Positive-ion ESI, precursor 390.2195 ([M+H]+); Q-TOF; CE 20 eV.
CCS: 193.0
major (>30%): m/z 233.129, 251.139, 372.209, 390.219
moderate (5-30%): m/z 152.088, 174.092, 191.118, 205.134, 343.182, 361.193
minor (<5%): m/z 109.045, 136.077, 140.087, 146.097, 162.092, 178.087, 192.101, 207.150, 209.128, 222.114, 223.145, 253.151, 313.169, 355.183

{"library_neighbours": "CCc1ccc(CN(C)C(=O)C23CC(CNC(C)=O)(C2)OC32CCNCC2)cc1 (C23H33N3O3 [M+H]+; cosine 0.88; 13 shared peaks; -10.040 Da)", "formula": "C21H28FN3O3", "fragments": "372.209 C21H27FN3O2+; 251.139 C13H19N2O3+; 233.129 C13H17N2O2+", "smiles": "CC(=O)NCC12CC(C(=O)N(C)Cc3cccc(F)c3)(C1)C1(CCNCC1)O2"}
